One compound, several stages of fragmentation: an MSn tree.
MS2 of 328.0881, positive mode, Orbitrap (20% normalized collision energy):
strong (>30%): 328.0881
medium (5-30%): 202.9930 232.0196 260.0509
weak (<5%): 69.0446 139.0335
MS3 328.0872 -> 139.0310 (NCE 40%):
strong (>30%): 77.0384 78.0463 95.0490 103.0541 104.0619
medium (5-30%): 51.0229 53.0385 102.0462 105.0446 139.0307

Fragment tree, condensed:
C14H19ClN3O2S+ -(C6H11N3O2S)-> C8H8Cl+
adduct	[M+H]+
formula	C14H18ClN3O2S
smiles	c1nccn1CCCNS(=O)(=O)c1cc(C)c(Cl)cc1C
